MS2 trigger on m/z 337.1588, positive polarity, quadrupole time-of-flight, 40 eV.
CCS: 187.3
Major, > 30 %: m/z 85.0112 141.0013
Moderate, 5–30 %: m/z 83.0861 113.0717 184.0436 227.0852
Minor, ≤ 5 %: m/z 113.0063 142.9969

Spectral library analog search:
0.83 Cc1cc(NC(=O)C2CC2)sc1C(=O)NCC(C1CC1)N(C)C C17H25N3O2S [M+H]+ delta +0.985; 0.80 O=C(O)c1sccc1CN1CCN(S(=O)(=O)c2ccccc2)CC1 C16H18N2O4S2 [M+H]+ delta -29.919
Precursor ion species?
[M+H]+
Possible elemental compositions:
C17H24N2O3S (+2.3 ppm), C16H29ClO3S (-3.2 ppm), C14H23ClF2N4O (-3.9 ppm), C19H25ClO3 (+6.8 ppm), C8H23F2N6O4P (+8.6 ppm); 51 CHNOPSFCl formulas within 10 ppm
What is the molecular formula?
C17H24N2O3S
Q: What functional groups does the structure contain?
amide, thioether, piperazine, furan
Structure, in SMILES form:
CSc1ccc(C(=O)N2CCN(C(=O)CC3CCCC3)CC2)o1
